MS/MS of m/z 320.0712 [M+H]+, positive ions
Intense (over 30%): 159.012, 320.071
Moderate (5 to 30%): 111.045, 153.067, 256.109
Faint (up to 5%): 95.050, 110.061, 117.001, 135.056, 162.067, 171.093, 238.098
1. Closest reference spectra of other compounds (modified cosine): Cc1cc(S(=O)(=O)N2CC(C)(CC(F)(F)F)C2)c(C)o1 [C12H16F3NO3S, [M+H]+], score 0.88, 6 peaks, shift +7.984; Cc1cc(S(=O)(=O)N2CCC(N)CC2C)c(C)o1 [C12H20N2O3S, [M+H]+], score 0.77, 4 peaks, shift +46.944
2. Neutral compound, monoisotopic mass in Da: 319.0627
3. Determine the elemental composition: C14H13N3O4S
4. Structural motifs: sulfonamide, benzene ring, furan
5. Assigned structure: Cc1cc(S(=O)(=O)Nc2nnc(-c3ccccc3)o2)c(C)o1
6. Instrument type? Bruker timsTOF Pro 2
7. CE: 20 eV
8. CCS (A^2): 173.2
